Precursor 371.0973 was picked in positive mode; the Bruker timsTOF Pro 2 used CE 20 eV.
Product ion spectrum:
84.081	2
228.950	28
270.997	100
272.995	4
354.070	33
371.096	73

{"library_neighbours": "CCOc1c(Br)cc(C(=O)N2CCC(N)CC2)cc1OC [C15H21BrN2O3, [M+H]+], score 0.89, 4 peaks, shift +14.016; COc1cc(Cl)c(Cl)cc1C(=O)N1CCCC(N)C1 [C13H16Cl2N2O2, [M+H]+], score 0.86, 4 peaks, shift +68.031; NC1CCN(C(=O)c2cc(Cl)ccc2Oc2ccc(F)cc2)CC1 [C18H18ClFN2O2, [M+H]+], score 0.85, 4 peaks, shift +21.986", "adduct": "[M+H]+", "formula": "C16H23BrN2O3", "neutral_losses": "H3N (ammonia) to 354.070", "smiles": "CCCOc1c(Br)cc(C(=O)N2CCCC(N)C2)cc1OC"}
